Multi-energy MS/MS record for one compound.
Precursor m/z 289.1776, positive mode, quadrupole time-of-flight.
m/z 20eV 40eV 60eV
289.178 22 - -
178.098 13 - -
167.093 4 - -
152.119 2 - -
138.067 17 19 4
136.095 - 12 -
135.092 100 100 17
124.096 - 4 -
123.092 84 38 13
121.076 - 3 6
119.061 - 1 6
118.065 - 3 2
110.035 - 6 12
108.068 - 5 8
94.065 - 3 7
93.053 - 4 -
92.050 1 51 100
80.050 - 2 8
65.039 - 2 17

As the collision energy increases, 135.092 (C8H11N2+) gives way to 92.050 (C6H6N+) as the dominant ion.
Which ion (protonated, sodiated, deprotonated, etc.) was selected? [M+H]+. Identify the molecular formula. C14H20N6O. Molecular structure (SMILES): c1nn(CC)cc1NC(=O)NCc1cccnc1N(C)C.
